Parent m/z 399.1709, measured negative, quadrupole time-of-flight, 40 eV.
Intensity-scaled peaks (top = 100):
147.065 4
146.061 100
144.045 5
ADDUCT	[M-H]-
CANDIDATE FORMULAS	C25H24N2O3 (-1.3 ppm), C17H33FO5S2 (+7.1 ppm), C11H26FN8O5P (+8.5 ppm); 106 CHNOPSFCl formulas within 10 ppm
FORMULA	C25H24N2O3
PRECURSOR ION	C25H23N2O3-
RDBE	15
GROUPS	amide, lactam, benzene ring
SMILES	c1ccccc1COc1cccc(C(C)NC(=O)C2CNC(=O)c3ccccc32)c1
